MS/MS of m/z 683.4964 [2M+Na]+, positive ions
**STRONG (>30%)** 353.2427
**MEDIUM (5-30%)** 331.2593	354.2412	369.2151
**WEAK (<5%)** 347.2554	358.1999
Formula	C18H30N6
Fragments	353.2427 C18H30N6Na+
Instrument	Bruker timsTOF Pro 2
Collision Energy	20 eV
Ccs	262.9
